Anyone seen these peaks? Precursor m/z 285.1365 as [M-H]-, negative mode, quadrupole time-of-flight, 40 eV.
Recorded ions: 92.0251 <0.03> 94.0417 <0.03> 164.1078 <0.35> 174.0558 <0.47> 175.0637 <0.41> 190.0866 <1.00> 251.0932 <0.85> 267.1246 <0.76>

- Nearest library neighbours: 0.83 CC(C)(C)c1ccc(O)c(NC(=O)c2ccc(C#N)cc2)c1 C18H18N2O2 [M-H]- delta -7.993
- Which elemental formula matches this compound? C15H18N4O2
- Which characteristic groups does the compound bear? amide; phenol; benzene ring
- Tentative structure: CC(C)(C)c1ccc(O)c(NC(=O)c2nccnc2N)c1
